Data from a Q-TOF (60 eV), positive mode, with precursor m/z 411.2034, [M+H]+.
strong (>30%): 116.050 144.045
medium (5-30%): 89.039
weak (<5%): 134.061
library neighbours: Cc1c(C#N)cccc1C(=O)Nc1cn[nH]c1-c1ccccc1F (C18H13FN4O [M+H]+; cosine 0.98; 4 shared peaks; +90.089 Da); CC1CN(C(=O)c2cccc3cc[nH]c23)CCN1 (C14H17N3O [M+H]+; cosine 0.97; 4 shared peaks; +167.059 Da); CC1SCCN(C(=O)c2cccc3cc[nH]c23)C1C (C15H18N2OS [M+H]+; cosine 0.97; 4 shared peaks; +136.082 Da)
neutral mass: 410.1954
formula: C22H26N4O4
groups: amide, methoxy, benzene ring, indole, piperidine
smiles: COC1(c2nc(C3CCOCC3)no2)CCN(C(=O)c2cccc3cc[nH]c23)CC1
name: 7-{4-methoxy-4-[3-(oxan-4-yl)-1,2,4-oxadiazol-5-yl]piperidine-1-carbonyl}-1H-indole
